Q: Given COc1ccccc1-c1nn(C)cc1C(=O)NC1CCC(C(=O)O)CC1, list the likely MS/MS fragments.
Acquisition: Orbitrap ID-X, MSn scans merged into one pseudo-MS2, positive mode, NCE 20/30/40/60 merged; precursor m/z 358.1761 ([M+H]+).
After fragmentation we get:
  m=42.0339 h=6 C2H4N+
  m=89.0385 h=4 C7H5+
  m=91.0542 h=4 C7H7+
  m=103.0416 h=5
  m=115.0542 h=4
  m=116.0495 h=5
  m=119.0491 h=4
  m=129.0447 h=11
  m=131.0491 h=7
  m=143.0604 h=12 C9H7N2+
  m=144.0682 h=5 C9H8N2+
  m=146.0599 h=9
  m=171.0554 h=9 C10H7N2O+
  m=172.0632 h=19 C10H8N2O+
  m=174.0788 h=32 C10H10N2O+
  m=187.0866 h=16 C11H11N2O+
  m=189.1022 h=17 C11H13N2O+
  m=199.0502 h=10 C11H7N2O2+
  m=200.0580 h=100 C11H8N2O2+
  m=215.0816 h=70 C12H11N2O2+
